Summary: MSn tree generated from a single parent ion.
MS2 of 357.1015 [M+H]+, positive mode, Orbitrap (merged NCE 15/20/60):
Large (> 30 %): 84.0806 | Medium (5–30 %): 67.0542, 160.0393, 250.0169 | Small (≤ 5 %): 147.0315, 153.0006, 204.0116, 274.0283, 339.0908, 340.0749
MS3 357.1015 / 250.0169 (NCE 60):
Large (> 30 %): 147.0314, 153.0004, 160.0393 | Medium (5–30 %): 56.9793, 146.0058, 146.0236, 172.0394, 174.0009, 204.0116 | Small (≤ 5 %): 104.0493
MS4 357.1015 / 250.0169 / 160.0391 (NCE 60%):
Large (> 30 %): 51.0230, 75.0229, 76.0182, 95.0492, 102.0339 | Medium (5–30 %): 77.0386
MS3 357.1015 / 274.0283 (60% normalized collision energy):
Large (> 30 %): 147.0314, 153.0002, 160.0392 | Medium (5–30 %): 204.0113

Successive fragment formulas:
C17H17N4O3S+, minus C5H9N gives C12H8N3O3S+
FORMULA: C17H16N4O3S
SMILES: NC1(c2noc(-c3csc(-c4ccc5c(c4)OCO5)n3)n2)CCCC1
NAME: 1-{5-[2-(1,3-dioxaindan-5-yl)-1,3-thiazol-4-yl]-1,2,4-oxadiazol-3-yl}cyclopentan-1-amine
